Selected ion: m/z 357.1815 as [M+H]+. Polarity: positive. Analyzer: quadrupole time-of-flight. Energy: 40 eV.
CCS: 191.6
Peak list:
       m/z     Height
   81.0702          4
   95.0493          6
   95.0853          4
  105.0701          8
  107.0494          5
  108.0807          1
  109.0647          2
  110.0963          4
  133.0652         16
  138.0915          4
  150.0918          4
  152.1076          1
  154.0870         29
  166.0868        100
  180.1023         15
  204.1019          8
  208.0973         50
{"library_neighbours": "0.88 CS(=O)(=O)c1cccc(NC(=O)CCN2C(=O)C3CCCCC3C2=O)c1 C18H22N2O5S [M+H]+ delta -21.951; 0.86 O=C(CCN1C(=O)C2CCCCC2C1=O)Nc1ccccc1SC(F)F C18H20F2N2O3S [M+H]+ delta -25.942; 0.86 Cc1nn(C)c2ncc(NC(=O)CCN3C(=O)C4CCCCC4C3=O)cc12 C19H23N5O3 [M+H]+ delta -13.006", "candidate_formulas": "C20H30ClFS (+0.4 ppm), C20H24N2O4 (+1.7 ppm), C14H29ClN2O6 (+7.9 ppm), C25H24O2 (-9.6 ppm); 61 CHNOPSFCl formulas within 10 ppm", "formula": "C20H24N2O4", "smiles": "C1Oc2ccccc2CC1NC(=O)CCN1C(=O)C2CCCCC2C1=O"}
